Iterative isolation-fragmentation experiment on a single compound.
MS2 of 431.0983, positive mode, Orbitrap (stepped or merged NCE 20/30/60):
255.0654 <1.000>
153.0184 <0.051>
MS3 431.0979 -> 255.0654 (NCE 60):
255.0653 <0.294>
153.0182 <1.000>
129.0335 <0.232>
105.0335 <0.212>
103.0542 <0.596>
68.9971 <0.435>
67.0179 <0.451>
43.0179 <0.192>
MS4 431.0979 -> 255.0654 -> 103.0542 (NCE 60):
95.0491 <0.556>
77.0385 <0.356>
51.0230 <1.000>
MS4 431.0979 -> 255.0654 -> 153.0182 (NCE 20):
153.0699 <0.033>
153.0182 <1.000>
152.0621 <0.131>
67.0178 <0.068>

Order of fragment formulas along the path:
C21H19O10+ -(C6H8O6)-> C15H11O4+
adduct	[M+H]+
formula	C21H18O10
smiles	O=C(O)C1OC(Oc2cc(O)c3c(=O)cc(-c4ccccc4)oc3c2)C(O)C(O)C1O
name	Chrysin 7-glucuronide
main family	Lamiaceae
